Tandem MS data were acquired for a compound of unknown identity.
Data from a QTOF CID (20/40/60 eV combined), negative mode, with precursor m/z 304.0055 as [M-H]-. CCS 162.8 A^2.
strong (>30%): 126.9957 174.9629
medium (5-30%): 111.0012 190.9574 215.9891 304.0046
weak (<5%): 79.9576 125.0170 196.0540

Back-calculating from [M-H]-, 304.0055 + 1.0073 yields a neutral mass of 305.0128 Da.
My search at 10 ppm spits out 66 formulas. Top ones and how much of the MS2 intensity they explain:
C11H12ClNO5S +1.0 ppm, 100%
C10H12NO6PS +1.6 ppm, 100%
C9H8FN3O6S +3.3 ppm, 100%
C9H11N3O5S2 -4.1 ppm, 100%
C11H12ClNO5S and C9H11N3O5S2 tie on the fragments. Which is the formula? C11H12ClNO5S (+1.0 ppm, RDBE 6).
Diagnostic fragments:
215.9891 C8H7ClNO2S-, loss of C3H4O3
174.9629 C6H4ClO2S-, loss of C5H7NO3
111.0012 C6H4Cl-, loss of C5H7NO5S
Fragment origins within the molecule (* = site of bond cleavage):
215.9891 *CCN(*)S(=O)(=O)c1cccc(Cl)c1
174.9629 *S(=O)(=O)c1cccc(Cl)c1
111.0012 *c1cccc(Cl)c1
Identification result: 4-(3-chlorobenzenesulfonyl)morpholine-3-carboxylic acid (C11H12ClNO5S) with SMILES O=C(O)C1COCCN1S(=O)(=O)c1cccc(Cl)c1.
